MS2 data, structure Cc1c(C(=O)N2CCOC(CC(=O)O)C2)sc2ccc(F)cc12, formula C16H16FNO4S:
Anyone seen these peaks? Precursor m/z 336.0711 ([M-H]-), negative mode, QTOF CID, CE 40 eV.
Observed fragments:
strong (>30%): 165.0180
medium (5-30%): 164.0103
weak (<5%): 145.0121
CCS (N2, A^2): 178.9
